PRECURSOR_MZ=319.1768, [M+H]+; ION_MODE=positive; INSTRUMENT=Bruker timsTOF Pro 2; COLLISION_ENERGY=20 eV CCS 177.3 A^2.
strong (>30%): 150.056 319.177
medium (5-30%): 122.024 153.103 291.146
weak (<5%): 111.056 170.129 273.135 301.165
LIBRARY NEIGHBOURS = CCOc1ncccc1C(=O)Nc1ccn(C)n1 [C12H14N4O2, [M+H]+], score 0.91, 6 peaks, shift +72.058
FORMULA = C16H22N4O3
FRAGMENTS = 291.146 C14H19N4O3+, 153.103 C8H13N2O+, 150.056 C8H8NO2+, 122.024 C6H4NO2+
RDBE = 8
SMILES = CCOc1ncccc1C(=O)NCCCc1nc(C(C)C)no1
